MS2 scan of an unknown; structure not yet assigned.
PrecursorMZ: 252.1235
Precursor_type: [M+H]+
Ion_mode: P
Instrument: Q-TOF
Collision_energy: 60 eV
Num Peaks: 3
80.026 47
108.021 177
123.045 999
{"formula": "C13H17NO4", "smiles": "CCc1ccc(C(=O)N2CCC(C)(C(=O)O)C2)o1", "name": "1-(5-ethylfuran-2-carbonyl)-3-methylpyrrolidine-3-carboxylic acid"}
